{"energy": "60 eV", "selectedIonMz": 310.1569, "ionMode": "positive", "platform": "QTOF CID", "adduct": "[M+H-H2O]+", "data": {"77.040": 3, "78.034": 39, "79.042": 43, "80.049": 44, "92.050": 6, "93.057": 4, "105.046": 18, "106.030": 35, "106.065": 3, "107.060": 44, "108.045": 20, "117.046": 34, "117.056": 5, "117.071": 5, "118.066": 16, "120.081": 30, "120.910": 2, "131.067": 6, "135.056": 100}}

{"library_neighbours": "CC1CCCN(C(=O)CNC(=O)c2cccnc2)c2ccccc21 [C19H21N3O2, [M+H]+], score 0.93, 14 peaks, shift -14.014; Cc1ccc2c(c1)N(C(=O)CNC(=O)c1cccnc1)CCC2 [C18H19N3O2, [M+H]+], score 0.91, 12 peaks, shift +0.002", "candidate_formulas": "C15H25N3O3S (-4.5 ppm), C9H23FN7O3P (+5.5 ppm), C18H21N3O3 (+5.8 ppm), C15H22F5NO (-6.0 ppm); 36 CHNOPSFCl formulas within 10 ppm", "formula": "C18H21N3O3", "groups": "amide, benzene ring, pyrimidine", "smiles": "Cc1ccccc1CN(C)C(=O)Cn1cnc2c(c1=O)COCC2", "name": "N-methyl-N-[(2-methylphenyl)methyl]-2-{4-oxo-3H,4H,5H,7H,8H-pyrano[4,3-d]pyrimidin-3-yl}acetamide"}
